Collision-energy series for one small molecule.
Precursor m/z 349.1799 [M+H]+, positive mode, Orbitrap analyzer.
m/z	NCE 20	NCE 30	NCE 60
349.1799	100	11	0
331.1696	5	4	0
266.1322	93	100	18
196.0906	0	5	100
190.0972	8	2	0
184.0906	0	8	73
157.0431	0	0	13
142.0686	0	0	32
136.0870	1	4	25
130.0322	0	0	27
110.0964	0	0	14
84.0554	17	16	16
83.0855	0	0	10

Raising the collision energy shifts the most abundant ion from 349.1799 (C16H25N6OS+) to 196.0906 (C9H14N3S+).
1. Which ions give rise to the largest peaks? 266.1322 C13H20N3OS+; 196.0906 C9H14N3S+; 184.0906 C8H14N3S+; 136.0870 C7H10N3+; 84.0554 C3H6N3+; 83.0855 C6H11+
2. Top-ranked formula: C16H24N6OS
3. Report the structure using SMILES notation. Cn1ncnc1C1(O)CCN(c2nc(C3CCCCC3)ns2)CC1
